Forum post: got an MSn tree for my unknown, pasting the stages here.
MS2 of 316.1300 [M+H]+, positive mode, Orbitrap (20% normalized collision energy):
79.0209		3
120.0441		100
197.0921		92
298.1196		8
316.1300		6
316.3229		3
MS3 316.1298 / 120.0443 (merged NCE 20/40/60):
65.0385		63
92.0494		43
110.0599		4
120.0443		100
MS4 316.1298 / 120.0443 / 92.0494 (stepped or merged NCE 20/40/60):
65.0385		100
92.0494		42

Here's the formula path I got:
C16H18N3O4+, minus C9H12N2O3 gives C7H6NO+, minus CO gives C6H6N+
{"formula": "C16H17N3O4", "smiles": "c1(CC)n[nH]c(=O)c(C(=O)Nc2ccc(C(=O)O)cc2)c1CC"}
